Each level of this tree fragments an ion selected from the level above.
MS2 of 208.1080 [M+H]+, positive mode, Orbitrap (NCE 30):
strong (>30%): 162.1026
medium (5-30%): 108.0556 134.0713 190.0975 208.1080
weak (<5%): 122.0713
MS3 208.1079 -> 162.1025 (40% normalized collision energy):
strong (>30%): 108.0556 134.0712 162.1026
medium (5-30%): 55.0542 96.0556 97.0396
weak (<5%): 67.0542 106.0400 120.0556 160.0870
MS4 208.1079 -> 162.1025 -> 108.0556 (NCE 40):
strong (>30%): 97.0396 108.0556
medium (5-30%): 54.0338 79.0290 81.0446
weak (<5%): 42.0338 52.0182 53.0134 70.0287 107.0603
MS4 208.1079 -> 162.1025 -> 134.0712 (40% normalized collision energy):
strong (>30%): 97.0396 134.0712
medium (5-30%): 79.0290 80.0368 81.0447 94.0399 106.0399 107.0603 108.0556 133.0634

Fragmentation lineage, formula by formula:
C10H14N3O2+ -(CH2O2)-> C9H12N3+ -(C4H6)-> C5H6N3+
C10H14N3O2+ -(CH2O2)-> C9H12N3+ -(C2H4)-> C7H8N3+
Formula: C10H13N3O2
Smiles: C1CCC(C(=O)O)CN1c1ncccn1
